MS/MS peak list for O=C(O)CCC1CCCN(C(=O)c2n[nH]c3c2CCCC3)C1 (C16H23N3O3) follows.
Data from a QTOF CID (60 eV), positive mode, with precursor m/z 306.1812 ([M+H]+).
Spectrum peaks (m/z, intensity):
149.072 100
121.040 7
94.066 7
77.039 6
91.055 5
96.082 4
166.024 3
121.077 3
164.027 2
165.033 2
Ion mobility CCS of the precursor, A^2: 171.3
